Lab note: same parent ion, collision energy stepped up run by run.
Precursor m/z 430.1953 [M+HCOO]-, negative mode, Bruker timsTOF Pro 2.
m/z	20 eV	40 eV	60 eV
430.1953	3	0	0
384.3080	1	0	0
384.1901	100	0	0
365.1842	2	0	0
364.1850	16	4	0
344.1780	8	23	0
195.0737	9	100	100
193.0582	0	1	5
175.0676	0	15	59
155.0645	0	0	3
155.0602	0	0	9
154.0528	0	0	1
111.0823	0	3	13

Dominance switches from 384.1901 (C19H25F3N3O2-) to 195.0737 (C10H9F2N2-) across the collision energy range.
- Neutral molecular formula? C19H26F3N3O2
- Tentative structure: Cc1nc2c(c(C(F)(F)F)n1)CC(C(=O)NCC1(CO)CCCCC1)CC2
